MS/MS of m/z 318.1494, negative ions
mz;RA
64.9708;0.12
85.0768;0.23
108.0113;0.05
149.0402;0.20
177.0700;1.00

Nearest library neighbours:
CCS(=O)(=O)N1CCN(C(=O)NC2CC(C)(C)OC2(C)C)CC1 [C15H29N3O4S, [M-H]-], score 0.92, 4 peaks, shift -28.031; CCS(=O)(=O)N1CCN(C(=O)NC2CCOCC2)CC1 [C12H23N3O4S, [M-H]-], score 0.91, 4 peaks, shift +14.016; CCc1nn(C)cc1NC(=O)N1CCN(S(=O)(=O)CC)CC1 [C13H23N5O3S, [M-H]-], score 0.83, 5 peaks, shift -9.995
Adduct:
[M-H]-
What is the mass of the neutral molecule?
319.1566
Possible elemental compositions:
C13H25N3O4S (+0.3 ppm), C21H21NO2 (-1.7 ppm), C9H24F2N5O3P (-5.7 ppm); 32 CHNOPSFCl formulas within 10 ppm
From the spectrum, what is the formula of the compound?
C13H25N3O4S
Elucidated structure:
N(C(=O)N1CCN(S(=O)(=O)CC)CC1)C1CCCOCC1
Putative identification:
4-(ethanesulfonyl)-N-(oxepan-4-yl)piperazine-1-carboxamide
MS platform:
Bruker timsTOF Pro 2
Which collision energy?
40 eV
Collision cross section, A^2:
176.3
